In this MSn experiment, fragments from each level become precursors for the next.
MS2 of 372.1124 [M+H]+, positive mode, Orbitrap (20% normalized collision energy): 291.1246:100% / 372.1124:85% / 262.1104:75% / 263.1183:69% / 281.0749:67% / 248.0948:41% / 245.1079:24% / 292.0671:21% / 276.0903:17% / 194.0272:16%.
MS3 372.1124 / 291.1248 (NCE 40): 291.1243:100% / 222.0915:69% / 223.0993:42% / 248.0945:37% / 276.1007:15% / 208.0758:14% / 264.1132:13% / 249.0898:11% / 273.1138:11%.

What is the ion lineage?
C17H18N5O3S+, minus H3NO2S gives C17H15N4O+
Formula: C17H17N5O3S
Smiles: C(=O)(Nc1cc(S(N)(=O)=O)cc(C)c1C)c1cccc(-n2ccnn2)c1
